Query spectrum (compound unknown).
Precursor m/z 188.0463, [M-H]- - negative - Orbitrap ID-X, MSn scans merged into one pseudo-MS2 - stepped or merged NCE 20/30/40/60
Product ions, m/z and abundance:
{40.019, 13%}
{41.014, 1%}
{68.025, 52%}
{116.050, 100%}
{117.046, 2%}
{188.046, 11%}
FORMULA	C9H7N3O2
SMILES	O=C(O)c1cccc(-n2ccnn2)c1
